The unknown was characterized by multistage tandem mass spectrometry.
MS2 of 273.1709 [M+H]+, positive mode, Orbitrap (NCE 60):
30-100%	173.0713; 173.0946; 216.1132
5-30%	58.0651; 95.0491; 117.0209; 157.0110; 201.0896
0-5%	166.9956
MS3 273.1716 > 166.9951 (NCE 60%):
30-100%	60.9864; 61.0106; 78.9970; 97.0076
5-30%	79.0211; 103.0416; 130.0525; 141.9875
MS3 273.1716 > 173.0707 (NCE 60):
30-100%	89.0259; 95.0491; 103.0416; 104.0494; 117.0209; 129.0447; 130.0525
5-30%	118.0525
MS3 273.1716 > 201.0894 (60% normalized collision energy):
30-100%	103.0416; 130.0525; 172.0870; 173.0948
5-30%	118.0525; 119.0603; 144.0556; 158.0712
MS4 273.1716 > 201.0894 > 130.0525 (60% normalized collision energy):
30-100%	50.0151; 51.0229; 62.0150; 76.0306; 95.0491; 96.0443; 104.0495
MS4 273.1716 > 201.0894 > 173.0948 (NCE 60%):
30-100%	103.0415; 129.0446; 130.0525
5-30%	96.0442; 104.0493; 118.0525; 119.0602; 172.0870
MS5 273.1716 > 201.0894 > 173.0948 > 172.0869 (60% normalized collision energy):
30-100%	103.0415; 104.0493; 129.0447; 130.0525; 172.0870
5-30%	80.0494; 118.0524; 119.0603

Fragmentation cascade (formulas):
C15H21N4O+ -(C5H12N2)-> C10H9N2O+
C15H21N4O+ -(C4H10N)-> C11H11N3O+ -(C3H5NO)-> C8H6N2+
C15H21N4O+ -(C4H10N)-> C11H11N3O+ -(CO)-> C10H11N3+ -(H)-> C10H10N3+
formula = C15H20N4O
smiles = COc1ccc2nc(N3CCN(C)CC3)c(C)nc2c1
